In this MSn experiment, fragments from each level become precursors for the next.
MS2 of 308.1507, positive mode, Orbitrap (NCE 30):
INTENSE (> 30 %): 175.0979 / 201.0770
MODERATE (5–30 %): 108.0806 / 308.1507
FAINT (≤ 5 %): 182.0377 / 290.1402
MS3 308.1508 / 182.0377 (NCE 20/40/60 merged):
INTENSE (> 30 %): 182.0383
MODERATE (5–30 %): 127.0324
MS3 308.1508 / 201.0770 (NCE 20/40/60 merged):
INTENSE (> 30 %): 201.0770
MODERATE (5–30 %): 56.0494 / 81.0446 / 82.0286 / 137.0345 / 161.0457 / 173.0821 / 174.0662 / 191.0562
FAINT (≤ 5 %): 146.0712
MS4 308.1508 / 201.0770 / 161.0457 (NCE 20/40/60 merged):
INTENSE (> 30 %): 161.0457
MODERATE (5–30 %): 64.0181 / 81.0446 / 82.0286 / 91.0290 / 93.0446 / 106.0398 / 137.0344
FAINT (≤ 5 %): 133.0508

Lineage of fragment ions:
C17H18N5O+, minus C7H9N gives C10H9N4O+, minus C3H4 gives C7H5N4O+
How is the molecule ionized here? [M+H]+
Molecular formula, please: C17H17N5O
SMILES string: Cc1ccc(NC(=O)Nc2cccn3nc(C4CC4)nc23)cc1
Identity: 3-{2-CYCLOPROPYL-[1,2,4]TRIAZOLO[1,5-A]PYRIDIN-8-YL}-1-(4-METHYLPHENYL)UREA
